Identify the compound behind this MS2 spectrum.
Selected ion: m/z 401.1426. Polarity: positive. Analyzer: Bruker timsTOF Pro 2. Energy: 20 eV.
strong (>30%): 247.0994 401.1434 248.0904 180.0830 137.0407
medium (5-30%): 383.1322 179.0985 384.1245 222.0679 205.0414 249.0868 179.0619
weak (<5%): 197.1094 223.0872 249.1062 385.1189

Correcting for [M+H]+, the parent compound comes out at 401.1426 - 1.0073 = 400.1353 Da.
Formula: C20H18F2N4O3, +1.6 ppm, RDBE 13 (one of 159 candidates at 10 ppm).
Major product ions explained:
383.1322 C20H17F2N4O2+, loss of water (H2O)
247.0994 C12H12FN4O+, loss of C8H7FO2
222.0679 C10H9FN3O2+, loss of C10H10FNO
179.0619 C9H8FN2O+, loss of C11H11FN2O2
Fragmentation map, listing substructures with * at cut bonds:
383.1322 *c1cn(-c2ccc(F)cc2)nc1C(=O)NCCNC(=O)c1ccc(C)c(F)c1
247.0994 *NCCNC(=O)c1nn(-c2ccc(F)cc2)cc1*
222.0679 *NC(=O)c1nn(-c2ccc(F)cc2)cc1O
179.0619 *c1nn(-c2ccc(F)cc2)cc1O
Identified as c1cc(-n2cc(O)c(C(=O)NCCNC(=O)c3ccc(C)c(F)c3)n2)ccc1F (molecular formula C20H18F2N4O3).
